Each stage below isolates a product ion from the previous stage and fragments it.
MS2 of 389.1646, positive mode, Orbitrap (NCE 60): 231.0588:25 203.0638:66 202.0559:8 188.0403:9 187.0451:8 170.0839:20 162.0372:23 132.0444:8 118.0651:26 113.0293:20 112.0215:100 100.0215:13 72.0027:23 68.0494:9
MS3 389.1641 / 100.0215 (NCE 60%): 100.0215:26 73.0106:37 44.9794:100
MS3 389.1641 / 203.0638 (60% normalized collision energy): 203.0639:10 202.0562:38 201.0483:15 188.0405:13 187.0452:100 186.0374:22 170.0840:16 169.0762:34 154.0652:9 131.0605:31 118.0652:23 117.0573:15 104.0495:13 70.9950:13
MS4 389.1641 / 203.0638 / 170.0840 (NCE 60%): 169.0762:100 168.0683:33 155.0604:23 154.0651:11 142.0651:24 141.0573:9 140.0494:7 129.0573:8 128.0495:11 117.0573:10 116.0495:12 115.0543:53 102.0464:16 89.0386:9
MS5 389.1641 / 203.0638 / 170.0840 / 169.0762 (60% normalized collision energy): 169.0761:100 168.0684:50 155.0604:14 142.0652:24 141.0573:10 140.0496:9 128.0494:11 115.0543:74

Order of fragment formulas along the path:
C19H25N4O3S+, minus C15H19N3O3 gives C4H6NS+
C19H25N4O3S+, minus C8H14N2O3 gives C11H11N2S+, minus HS gives C11H10N2+, minus H gives C11H9N2+
- Precursor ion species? [M+H]+
- Chemical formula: C19H24N4O3S
- Give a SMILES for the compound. s1cc(C)nc1CNc1cccc(C(=O)N2CCN(C(=O)COC)CC2)c1
